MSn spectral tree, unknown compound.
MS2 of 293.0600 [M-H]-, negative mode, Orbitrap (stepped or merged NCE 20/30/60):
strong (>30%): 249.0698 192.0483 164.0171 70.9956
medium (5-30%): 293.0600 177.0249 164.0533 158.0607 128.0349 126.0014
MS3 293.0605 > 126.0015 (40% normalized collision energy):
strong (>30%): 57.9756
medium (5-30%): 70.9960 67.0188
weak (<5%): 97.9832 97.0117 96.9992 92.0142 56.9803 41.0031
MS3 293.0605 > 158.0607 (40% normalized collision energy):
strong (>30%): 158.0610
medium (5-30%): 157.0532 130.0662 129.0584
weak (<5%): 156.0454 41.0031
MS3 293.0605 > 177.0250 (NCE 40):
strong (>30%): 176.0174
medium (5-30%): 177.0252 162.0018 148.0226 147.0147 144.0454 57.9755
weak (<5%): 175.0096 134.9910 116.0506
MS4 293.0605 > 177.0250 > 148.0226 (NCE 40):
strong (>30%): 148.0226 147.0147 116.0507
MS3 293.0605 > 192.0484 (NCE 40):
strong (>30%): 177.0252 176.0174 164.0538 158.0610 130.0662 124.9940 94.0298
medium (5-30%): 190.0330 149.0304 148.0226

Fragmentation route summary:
C13H13N2O4S- -(C8H9NO3)-> C5H4NOS-
Q: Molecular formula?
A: C13H14N2O4S
Q: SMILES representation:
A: Cc1sc(-c2ccco2)nc1C(=O)N(C)C(C)C(=O)O
